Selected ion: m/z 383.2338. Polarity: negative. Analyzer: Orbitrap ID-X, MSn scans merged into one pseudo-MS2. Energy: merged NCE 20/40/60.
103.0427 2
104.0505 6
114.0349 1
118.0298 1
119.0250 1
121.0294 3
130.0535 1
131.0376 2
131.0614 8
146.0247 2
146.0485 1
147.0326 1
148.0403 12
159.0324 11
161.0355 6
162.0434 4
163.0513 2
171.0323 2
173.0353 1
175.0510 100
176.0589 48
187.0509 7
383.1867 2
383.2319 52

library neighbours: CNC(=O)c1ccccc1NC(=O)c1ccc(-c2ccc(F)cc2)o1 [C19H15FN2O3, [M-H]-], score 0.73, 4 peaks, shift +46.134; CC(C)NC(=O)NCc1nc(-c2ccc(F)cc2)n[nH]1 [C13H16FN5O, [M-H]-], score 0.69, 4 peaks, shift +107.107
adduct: [M-H]-
neutral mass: 384.2413
candidate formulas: C23H32N2O3 (-0.6 ppm), C15H34ClFN6O2 (-1.3 ppm), C19H36F3O2P (+1.5 ppm), C16H32N8OS (-2.3 ppm), C16H29FN8O2 (+3.5 ppm); 21 CHNOPSFCl formulas within 5 ppm
formula: C23H32N2O3
fragments: 187.0509 C10H7N2O2-, 176.0589 C9H8N2O2-, 175.0510 C9H7N2O2-, 161.0355 C8H5N2O2-, 159.0324 C9H5NO2-, 148.0403 C8H6NO2-, 131.0614 C8H7N2-, 104.0505 C7H6N-
class: Isoindoles
smiles: CC1CCC2C(C)(C)C(O)CCC2(C)C12Cc1c(O)cc3c(c1O2)C(N)=NC3
